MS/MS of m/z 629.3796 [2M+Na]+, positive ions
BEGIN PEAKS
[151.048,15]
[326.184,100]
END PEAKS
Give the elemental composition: C17H25N3O2. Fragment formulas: 326.184 C17H25N3NaO2+; 151.048 C5H8N2NaO2+. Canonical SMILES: Cc1ccc(C2CCCCN2C(=O)NCC(=O)N(C)C)cc1. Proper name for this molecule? N,N-dimethyl-2-{[2-(4-methylphenyl)piperidine-1-carbonyl]amino}acetamide. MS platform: Bruker timsTOF Pro 2. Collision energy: 40 eV. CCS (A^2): 254.4.
